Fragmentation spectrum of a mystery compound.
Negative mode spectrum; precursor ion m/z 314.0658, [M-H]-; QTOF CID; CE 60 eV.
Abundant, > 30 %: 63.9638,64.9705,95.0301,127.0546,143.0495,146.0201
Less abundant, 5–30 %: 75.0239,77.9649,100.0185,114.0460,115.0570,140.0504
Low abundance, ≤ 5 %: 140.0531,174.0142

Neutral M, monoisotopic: 315.0729
Proposed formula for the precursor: C17H13FNO2S-
Assign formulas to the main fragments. 146.0201 C9H6S-, 127.0546 C10H7-, 95.0301 C6H4F-, 64.9705 HO2S-, 63.9638 O2S-
What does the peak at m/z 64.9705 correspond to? HO2S-
Loss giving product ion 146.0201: C8H7FNO2
Which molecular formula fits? C17H14FNO2S
Detected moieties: sulfonamide; benzene ring; aryl fluoride
Structure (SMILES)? O=S(=O)(NCc1ccc(F)cc1)c1ccc2ccccc2c1
